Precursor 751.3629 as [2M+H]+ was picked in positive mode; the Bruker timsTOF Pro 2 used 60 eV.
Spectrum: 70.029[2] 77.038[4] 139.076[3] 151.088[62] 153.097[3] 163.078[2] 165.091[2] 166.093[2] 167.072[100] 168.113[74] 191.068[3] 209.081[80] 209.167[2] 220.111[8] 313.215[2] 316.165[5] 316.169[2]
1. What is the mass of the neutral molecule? 375.1794
2. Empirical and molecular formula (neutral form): C19H25N3O5
3. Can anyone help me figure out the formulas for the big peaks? 316.165 C17H22N3O3+; 209.081 C11H13O4+; 168.113 C8H14N3O+; 167.072 C9H11O3+; 151.088 C8H11N2O+
4. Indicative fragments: 77.038 = phenyl
5. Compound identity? 3-[(3-tert-butyl-1H-pyrazol-5-yl)formamido]-3-(3,4-dimethoxyphenyl)propanoic acid
6. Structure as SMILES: COc1ccc(C(CC(=O)O)NC(=O)c2cc(C(C)(C)C)n[nH]2)cc1OC
